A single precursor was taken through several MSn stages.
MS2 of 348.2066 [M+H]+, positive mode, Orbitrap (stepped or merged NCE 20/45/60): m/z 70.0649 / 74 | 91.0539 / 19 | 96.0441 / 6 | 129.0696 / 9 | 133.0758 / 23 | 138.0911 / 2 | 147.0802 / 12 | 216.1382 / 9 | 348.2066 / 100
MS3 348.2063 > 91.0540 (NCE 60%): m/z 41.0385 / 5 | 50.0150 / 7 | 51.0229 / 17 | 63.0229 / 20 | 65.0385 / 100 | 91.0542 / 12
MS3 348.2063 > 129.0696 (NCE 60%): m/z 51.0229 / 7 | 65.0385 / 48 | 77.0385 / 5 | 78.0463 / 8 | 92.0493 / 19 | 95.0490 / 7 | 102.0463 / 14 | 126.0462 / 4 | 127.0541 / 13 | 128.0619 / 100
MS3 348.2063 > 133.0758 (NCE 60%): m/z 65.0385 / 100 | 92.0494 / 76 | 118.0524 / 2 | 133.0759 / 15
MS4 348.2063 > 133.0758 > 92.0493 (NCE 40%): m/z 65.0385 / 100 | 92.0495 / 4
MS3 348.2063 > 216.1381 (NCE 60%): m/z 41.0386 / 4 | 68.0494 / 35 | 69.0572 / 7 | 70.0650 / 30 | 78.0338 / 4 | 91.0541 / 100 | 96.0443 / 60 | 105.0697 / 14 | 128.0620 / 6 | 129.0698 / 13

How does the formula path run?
C22H26N3O+ -(C15H19N3O)-> C7H7+
C22H26N3O+ -(C12H17N3O)-> C10H9+
C22H26N3O+ -(C14H17NO)-> C8H9N2+ -(C2H3N)-> C6H6N+
C22H26N3O+ -(C8H8N2)-> C14H18NO+
What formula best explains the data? C22H25N3O. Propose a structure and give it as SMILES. n1c(C)n(C2CCN(C(=O)CCCc3ccccc3)C2)c2ccccc12.
